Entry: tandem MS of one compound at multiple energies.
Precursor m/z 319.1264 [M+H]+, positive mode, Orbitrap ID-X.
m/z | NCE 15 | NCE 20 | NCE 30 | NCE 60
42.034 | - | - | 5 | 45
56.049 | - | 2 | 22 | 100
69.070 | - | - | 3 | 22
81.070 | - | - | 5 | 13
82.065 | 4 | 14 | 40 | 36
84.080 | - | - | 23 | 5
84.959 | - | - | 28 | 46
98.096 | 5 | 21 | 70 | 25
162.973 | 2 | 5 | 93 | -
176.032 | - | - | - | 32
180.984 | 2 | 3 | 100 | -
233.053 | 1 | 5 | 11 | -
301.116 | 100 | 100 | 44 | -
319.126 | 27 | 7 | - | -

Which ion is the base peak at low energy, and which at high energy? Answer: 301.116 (C14H16F3N2O2+) and 56.049 (C3H6N+), respectively.
Fragments: 301.116 C14H16F3N2O2+; 233.053 C9H8F3N2O2+; 176.032 C7H5F3NO+; 98.096 C6H12N+; 84.080 C5H10N+; 82.065 C5H8N+; 81.070 C6H9+; 69.070 C5H9+
Formula: C14H17F3N2O3
Smiles: CC1(O)CCN(C(=O)Nc2ccc(OC(F)(F)F)cc2)CC1
